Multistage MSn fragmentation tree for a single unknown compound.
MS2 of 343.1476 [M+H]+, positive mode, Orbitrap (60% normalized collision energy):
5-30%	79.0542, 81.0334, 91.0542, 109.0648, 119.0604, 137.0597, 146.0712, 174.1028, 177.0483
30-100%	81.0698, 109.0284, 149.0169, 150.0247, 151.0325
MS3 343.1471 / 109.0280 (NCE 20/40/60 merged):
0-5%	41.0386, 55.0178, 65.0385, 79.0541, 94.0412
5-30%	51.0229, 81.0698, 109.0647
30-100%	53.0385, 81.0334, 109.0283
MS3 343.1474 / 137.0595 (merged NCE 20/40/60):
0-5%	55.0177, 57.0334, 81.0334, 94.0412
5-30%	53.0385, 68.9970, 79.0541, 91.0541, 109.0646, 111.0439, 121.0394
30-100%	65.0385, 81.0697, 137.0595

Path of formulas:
C19H23N2O2S+, minus C13H18N2S gives C6H5O2+
C19H23N2O2S+, minus C11H14N2S gives C8H9O2+
1. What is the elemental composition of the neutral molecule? C19H22N2O2S
2. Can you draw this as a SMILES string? CCC(C)Oc1ccc(OCCSc2nc3ccccc3[nH]2)cc1
